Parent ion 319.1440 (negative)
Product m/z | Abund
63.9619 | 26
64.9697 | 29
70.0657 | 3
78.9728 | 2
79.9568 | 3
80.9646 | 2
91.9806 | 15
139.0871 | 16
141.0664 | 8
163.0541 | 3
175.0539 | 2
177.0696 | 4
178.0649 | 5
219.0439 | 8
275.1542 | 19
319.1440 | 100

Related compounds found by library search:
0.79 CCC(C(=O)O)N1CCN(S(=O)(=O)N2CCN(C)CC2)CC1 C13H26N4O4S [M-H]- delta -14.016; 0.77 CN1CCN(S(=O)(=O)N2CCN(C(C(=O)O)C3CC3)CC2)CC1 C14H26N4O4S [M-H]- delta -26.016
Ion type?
[M-H]-
Formulas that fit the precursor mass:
C12H24N4O4S (-1.7 ppm), C20H20N2O2 (-3.8 ppm), C12H22ClFN6O (-4.7 ppm); 17 CHNOPSFCl formulas within 5 ppm
Deduce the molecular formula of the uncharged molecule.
C12H24N4O4S
Key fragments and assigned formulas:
275.1542 C11H23N4O2S-; 64.9697 HO2S-; 63.9619 O2S-
Top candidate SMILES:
CC(C(=O)O)N1CCN(S(=O)(=O)N2CCN(C)CC2)CC1
Instrument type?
Orbitrap ID-X
Which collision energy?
NCE 20/45/60 merged
